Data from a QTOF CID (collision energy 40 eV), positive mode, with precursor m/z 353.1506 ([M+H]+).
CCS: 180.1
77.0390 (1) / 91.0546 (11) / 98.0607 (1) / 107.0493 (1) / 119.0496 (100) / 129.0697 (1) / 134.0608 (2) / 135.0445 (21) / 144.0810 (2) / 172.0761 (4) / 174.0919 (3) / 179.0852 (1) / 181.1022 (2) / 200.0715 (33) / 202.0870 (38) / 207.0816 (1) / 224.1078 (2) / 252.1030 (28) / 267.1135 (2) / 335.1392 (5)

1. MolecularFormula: C20H20N2O4
2. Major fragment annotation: 335.1392 C20H19N2O3+, 252.1030 C16H14NO2+, 202.0870 C12H12NO2+, 200.0715 C12H10NO2+, 172.0761 C11H10NO+, 135.0445 C8H7O2+, 119.0496 C8H7O+, 91.0546 C7H7+
3. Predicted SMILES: O=C(O)c1cccc(CNC(=O)c2cccc(CN3CCCC3=O)c2)c1
